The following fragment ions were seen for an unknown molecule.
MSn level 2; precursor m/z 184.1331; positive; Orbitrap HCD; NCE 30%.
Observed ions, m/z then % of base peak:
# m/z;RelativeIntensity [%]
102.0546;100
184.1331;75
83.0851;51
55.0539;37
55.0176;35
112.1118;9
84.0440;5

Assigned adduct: [M+H]+. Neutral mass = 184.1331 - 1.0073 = 183.1258 Da.
Only C10H17NO2 is consistent with the accurate mass at 5 ppm (-0.6 ppm, RDBE 3).
Fragment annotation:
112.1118 C7H14N+, loss of C3H4O2
102.0546 C4H8NO2+, loss of C6H10
84.0440 C4H6NO+, loss of C6H12O
83.0851 C6H11+, loss of C4H7NO2
55.0539 C4H7+, loss of C6H11NO2
55.0176 C3H3O+, loss of C7H15NO
Here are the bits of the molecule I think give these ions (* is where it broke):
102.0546 *N1CC(C(=O)O)C1
84.0440 *C(=O)C1CN(*)C1
83.0851 *C1CCCCC1
Identity: 1-cyclohexylazetidine-3-carboxylic acid, C10H17NO2, structure O=C(O)C1CN(C2CCCCC2)C1.
